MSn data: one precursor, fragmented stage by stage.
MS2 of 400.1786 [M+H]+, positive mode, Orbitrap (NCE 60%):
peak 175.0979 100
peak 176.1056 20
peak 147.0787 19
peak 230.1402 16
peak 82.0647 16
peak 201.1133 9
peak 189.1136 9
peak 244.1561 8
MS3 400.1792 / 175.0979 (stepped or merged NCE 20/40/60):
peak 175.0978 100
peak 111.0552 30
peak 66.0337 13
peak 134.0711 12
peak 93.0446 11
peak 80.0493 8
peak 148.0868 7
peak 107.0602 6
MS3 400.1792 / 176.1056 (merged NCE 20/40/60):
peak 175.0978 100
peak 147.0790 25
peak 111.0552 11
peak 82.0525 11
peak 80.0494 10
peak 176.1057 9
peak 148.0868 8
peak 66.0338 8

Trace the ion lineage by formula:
C20H26N5O2S+, minus C11H15NO2S gives C9H11N4+
C20H26N5O2S+, minus C11H14NO2S gives C9H12N4+
1. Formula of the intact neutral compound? C20H25N5O2S
2. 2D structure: Cc1cc(N2CCC(N(C)S(=O)(=O)Cc3ccccc3)C2)n2nc(C)cc2n1
3. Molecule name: N-(1-{2,5-dimethylpyrazolo[1,5-a]pyrimidin-7-yl}pyrrolidin-3-yl)-N-methyl-1-phenylmethanesulfonamide
